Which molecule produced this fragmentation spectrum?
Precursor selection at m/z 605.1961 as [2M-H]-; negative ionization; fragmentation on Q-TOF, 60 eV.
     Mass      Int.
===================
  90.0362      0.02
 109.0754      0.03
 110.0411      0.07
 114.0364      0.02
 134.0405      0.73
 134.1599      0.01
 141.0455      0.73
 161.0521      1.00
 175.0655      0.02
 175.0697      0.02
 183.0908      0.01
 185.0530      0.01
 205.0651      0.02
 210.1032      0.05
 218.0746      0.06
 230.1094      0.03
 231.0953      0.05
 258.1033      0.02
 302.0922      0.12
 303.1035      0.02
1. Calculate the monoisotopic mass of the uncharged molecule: 303.1019
2. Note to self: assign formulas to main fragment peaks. 230.1094 C13H13FN3-, 210.1032 C13H12N3-, 161.0521 C9H6FN2-, 141.0455 C9H5N2-
3. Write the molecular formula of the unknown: C15H14FN3O3
4. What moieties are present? carboxylic acid, amide, benzene ring, pyrazole, aryl fluoride
5. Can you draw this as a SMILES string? O=C(O)CN(C(=O)c1ccn(-c2ccccc2F)n1)C1CC1
